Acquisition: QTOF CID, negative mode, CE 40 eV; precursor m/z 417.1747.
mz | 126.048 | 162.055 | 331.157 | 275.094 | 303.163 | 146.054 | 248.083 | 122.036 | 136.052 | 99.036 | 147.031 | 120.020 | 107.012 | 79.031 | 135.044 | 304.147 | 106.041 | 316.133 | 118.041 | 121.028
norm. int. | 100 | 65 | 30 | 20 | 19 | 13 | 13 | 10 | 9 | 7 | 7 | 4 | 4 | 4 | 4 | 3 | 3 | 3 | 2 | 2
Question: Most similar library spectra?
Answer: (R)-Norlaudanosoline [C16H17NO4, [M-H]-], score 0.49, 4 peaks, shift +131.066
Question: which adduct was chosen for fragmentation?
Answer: [M+HCOO]-
Question: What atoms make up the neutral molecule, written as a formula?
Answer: C20H22F2N4O
Question: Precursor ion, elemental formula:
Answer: C21H23F2N4O3-
Question: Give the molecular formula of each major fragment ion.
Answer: 331.157 C20H19N4O-, 147.031 C6H3N4O-, 146.054 C5H6F2N3-, 136.052 C6H6N3O-, 126.048 C5H5FN3-, 122.036 C5H4N3O-, 120.020 C5H2N3O-, 99.036 C4H4FN2-
Question: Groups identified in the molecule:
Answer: urea; benzene ring; pyrazole
Question: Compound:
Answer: 3-[5-(difluoromethyl)-1-methyl-1H-pyrazol-4-yl]-1-[2-methyl-2-(naphthalen-2-yl)propyl]urea
Question: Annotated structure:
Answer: Cn1ncc(NC(=O)NCC(C)(C)c2ccc3ccccc3c2)c1C(F)F
